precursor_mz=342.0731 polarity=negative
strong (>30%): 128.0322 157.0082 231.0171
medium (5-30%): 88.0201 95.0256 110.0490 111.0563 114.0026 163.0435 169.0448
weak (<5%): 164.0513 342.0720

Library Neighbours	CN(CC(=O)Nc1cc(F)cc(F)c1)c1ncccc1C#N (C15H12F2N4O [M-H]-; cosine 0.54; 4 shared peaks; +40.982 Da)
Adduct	[M-H]-
Formula	C14H15F2N3O3S
Smiles	n1c(CC)noc1CS(=O)C(C)C(=O)Nc1c(F)cccc1F
Instrument	Bruker timsTOF Pro 2
Collision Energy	20/40/60 eV combined
Ccs	178.6
